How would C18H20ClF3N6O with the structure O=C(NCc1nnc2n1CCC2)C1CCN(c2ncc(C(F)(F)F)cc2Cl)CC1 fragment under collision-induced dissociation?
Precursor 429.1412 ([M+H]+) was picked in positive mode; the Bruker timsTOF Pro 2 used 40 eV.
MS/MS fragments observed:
strong (>30%): 122.0719 139.0985 209.0095 291.0508
medium (5-30%): 110.0716 263.0561 369.1224 409.1357
weak (<5%): 82.0649 217.1084 231.1245 235.0250 243.0507 260.0701 273.0409 389.1294
Collision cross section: 191.8
